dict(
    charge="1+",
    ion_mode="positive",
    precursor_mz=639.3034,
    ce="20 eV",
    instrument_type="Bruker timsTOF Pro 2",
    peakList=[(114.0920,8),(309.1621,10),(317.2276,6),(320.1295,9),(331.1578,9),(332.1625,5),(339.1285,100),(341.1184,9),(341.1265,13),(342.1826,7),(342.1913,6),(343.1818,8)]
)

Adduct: [2M+Na]+
Neutral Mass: 308.1558
Formula: C16H24N2O2S
Groups: amide, thiophene
Smiles: CC(=O)NCCN(Cc1ccc(C)s1)C(=O)C1(C)CCC1
